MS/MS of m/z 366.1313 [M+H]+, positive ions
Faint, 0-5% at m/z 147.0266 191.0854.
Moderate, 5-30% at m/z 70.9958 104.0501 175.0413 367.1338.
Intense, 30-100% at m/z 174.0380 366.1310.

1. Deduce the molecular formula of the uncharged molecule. C17H23N3O2S2
2. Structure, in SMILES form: c1sc(-c2ccccc2)nc1CN1CCCC(CNS(C)(=O)=O)C1
3. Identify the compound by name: N-({1-[(2-phenyl-1,3-thiazol-4-yl)methyl]piperidin-3-yl}methyl)methanesulfonamide
4. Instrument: Bruker timsTOF Pro 2
5. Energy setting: stepped 20/40/60 eV
6. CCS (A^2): 180.3
